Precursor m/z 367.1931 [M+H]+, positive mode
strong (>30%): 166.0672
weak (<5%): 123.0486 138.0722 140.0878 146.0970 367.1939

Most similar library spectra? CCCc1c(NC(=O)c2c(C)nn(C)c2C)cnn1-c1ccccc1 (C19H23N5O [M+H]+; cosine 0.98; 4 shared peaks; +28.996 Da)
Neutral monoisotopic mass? 366.1856
Formulas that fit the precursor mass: C21H23FN4O (+0.6 ppm), C17H28F2O6 (+1.2 ppm), C20H27FO5 (+4.3 ppm); 56 CHNOPSFCl formulas within 10 ppm
Based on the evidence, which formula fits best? C21H23FN4O
Main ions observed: 166.0672 C9H9FNO+; 138.0722 C8H9FN+
Canonical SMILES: Cc1ccc(C)c(-n2ncc(NC(=O)c3ccc(N(C)C)cc3F)c2C)c1
Instrument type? Bruker timsTOF Pro 2
Collision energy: 40 eV
Collision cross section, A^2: 196.5
